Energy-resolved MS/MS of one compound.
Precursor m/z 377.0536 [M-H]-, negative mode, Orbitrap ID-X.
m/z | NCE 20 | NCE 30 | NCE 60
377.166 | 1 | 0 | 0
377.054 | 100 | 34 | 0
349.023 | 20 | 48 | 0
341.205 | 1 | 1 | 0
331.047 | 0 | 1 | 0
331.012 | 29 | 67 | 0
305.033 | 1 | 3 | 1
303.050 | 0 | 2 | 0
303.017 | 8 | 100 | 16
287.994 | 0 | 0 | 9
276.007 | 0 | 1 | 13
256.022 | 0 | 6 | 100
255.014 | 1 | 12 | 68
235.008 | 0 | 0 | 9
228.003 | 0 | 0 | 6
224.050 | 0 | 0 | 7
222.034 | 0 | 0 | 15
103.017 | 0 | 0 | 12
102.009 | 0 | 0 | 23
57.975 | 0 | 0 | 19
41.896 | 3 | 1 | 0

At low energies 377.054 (C16H14FN4O2S2-) dominates the spectrum; 256.022 (C9H10N3O2S2-) does so at high energies.
Identify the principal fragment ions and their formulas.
349.023 C14H10FN4O2S2-; 331.012 C14H8FN4OS2-; 303.017 C13H8FN4S2-; 276.007 C12H7FN3S2-; 256.022 C9H10N3O2S2-; 255.014 C12H4FN4S-; 222.034 C9H8N3O2S-
What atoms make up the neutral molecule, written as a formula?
C16H15FN4O2S2
Compound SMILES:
CCOC(=O)c1sc2nc(SC)nc(Nc3ccc(F)cc3)c2c1N
